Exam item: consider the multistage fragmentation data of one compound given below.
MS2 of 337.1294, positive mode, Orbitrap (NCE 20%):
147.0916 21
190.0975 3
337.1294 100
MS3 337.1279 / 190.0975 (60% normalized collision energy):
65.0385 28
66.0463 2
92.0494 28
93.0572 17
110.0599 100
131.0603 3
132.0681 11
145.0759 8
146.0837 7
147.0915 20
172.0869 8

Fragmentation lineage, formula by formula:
C18H17N4O3+, minus C8H5NO2 gives C10H12N3O+
Which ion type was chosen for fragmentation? [M+H]+
Proposed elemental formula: C18H16N4O3
Identify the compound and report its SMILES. c1cc2c(cc1C=NNC(=O)c1c(C)nc3cc(C)ccn13)OCO2
